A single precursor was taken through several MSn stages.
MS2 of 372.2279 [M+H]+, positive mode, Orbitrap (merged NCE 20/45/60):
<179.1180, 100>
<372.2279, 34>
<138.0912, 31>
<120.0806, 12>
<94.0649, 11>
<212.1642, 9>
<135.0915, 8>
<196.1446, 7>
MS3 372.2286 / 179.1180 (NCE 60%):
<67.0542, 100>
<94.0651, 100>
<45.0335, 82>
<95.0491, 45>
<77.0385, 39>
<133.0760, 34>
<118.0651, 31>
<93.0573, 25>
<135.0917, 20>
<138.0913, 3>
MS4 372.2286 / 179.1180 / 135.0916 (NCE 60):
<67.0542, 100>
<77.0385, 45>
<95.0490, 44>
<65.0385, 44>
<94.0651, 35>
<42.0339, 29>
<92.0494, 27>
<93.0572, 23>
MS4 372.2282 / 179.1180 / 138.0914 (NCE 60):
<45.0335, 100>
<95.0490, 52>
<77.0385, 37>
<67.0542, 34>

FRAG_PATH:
C21H30N3O3+, minus C11H15NO2 gives C10H15N2O+, minus C2H4O gives C8H11N2+
C21H30N3O3+, minus C11H15NO2 gives C10H15N2O+, minus C2H3N gives C8H12NO+
Formula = C21H29N3O3
Smiles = c1(OC(C)C)cccc(CC(=O)NC2CCc3c(nc(C)n3CCO)C2)c1
